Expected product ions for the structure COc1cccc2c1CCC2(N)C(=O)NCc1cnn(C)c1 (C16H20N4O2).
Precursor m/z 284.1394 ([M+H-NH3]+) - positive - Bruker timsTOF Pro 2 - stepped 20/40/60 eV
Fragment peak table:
83.0608 [24.5]
91.0546 [22.2]
95.0608 [100.0]
110.0716 [92.9]
115.0545 [40.7]
147.0810 [85.4]
227.1186 [42.6]
284.1393 [46.5]
CCS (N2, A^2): 177.3
